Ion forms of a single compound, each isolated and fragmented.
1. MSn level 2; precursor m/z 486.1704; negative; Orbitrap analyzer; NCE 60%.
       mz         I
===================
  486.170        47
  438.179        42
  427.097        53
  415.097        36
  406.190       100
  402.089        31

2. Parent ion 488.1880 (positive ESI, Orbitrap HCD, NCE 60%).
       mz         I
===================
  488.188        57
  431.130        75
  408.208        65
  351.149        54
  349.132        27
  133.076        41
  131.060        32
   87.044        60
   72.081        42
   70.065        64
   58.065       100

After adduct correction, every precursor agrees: 487.1777 from 486.1704 as [M-H]-, 487.1807 from 488.1880 as [M+H]+.
{"formula": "C25H25N7O2S", "fragments": "from the [M-H]- precursor, 427.097 C22H15N6O2S-, 415.097 C21H15N6O2S-, 406.190 C25H22N6-, 402.089 C20H14N6O2S-", "smiles": "CN1CCN(c2ccc3nc(-c4ccc5nc(-c6ccc(S(N)(=O)=O)cc6)[nH]c5c4)[nH]c3c2)CC1", "name": "4-(5-(4-Methylpiperazin-1-yl)-1H,1'H-[2,5'-bibenzo[d]imidazol]-2'-yl)benzenesulfonamide"}
